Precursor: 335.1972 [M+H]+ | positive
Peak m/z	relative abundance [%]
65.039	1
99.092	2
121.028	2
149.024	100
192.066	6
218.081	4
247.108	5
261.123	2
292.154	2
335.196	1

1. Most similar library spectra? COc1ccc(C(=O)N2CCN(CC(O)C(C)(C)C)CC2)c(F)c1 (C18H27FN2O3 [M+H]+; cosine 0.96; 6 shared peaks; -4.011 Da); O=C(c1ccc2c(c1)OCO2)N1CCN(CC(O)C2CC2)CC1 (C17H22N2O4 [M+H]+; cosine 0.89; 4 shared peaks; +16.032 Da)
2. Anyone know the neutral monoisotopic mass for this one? 334.1893
3. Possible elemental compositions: C18H26N2O4 (+2.0 ppm), C19H22N6 (-2.0 ppm), C13H26F4N2O3 (+5.9 ppm), C18H29ClF2O (+7.3 ppm), C13H24F2N6O2 (-8.8 ppm); 27 CHNOPSFCl formulas within 10 ppm
4. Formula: C18H26N2O4
5. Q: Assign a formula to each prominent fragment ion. 247.108 C13H15N2O3+; 218.081 C12H12NO3+; 192.066 C10H10NO3+; 149.024 C8H5O3+
6. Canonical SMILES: O1COc2c1cccc2C(=O)N1CCN(CC(O)C(C)(C)C)CC1
7. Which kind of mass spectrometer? Bruker timsTOF Pro 2
8. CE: 40 eV
9. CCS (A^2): 187.2
